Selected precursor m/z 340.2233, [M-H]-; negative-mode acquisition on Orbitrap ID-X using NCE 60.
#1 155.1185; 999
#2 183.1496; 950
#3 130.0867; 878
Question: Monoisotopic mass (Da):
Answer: 341.2315
Question: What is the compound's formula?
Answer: C17H31N3O4
Question: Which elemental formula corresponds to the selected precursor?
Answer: C17H30N3O4-
Question: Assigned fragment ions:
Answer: 183.1496 C10H19N2O-, 155.1185 C8H15N2O-, 130.0867 C6H12NO2-
Question: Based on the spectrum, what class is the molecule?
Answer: Carboxylic acids and derivatives / Amino acids, peptides, and analogues
Question: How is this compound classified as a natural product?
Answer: Amino acids and Peptides; Small peptides
Question: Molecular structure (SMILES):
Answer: CCC(C)C(N)C(=O)N1CCCC1C(=O)NC(C(=O)O)C(C)CC
Question: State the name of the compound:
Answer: diprotin A
